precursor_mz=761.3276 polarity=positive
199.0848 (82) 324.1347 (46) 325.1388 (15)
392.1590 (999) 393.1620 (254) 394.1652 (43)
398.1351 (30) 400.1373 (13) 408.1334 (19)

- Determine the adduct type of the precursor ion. [2M+Na]+
- Neutral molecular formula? C20H23N3O4
- Precursor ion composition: C40H46N6NaO8+
- Major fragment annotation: 392.1590 C20H23N3NaO4+, 324.1347 C18H18N3O3+, 199.0848 C10H12N2NaO+
- Candidate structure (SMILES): CCOC(=O)c1c(C)[nH]c(C(=O)Nc2cccc(N3CCCC3=O)c2)c1C
- MS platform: Bruker timsTOF Pro 2
- Collision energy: 40 eV
- CCS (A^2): 274.3
